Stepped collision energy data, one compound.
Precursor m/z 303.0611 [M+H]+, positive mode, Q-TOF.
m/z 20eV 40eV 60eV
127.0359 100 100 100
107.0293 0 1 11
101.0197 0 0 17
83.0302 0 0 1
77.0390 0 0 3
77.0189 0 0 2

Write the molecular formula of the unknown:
C12H12F2N2O3S
Molecular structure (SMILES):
CN(Cc1ccc(F)cc1F)S(=O)(=O)Cc1ccon1
